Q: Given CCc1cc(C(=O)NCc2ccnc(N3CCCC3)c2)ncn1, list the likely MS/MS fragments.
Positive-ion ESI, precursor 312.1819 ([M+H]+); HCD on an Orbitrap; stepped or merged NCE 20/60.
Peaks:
109.0759[7]
133.0759[7]
161.1072[6]
162.0661[8]
177.1261[4]
202.0974[8]
204.1131[49]
312.1818[100]
